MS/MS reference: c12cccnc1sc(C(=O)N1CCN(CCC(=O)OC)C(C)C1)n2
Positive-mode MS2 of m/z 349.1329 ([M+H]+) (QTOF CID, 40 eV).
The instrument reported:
         mz  norm. int.  annotation
    112.100         296    C6H12N2+
    135.002         146    C6H3N2S+
    139.087         196   C7H11N2O+
    162.997         528   C7H3N2OS+
    206.039         999   C9H8N3OS+
    246.070         852 C12H12N3OS+
    275.097         506 C13H15N4OS+
    292.076         254 C13H14N3O3S+
Ion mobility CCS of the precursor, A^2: 184.9
